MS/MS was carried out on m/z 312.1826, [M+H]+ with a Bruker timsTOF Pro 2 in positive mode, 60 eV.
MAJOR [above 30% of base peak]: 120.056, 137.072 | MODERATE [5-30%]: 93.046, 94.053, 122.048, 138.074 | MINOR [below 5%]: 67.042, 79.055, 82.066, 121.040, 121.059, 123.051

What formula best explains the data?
C17H21N5O
Deduced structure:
c1cc(NC(=O)c2cc(C(C)C)n(C(C)(C)C)n2)c(C#N)cn1
